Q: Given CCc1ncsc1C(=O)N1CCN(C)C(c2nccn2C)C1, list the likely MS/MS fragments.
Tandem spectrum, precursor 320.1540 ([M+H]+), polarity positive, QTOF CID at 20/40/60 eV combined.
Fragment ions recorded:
strong (>30%): 83.0600 98.0838 140.0169 238.1010 320.1541
medium (5-30%): 85.0103 97.0762 112.0218
weak (<5%): 180.0594 211.0905 240.0981
CCS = 171.4
